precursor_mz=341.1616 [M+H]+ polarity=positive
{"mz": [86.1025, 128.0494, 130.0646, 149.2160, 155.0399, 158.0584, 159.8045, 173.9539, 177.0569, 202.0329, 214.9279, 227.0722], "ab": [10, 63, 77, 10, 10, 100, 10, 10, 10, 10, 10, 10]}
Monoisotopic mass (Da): 340.1535
Q: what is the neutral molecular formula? C18H20N4O3
Any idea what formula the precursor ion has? C18H21N4O3+
Fragment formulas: 158.0584 C10H8NO+; 130.0646 C9H8N+; 128.0494 C9H6N+
Which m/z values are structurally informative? 130.0646 = indolylmethyl (quinolinium)
Resolved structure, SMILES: Cc1noc(C2C(C)OCCN2C(=O)c2cn(C)c3ccccc23)n1
Instrument: Bruker timsTOF Pro 2
Which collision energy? 20/40/60 eV combined
CCS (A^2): 247.2
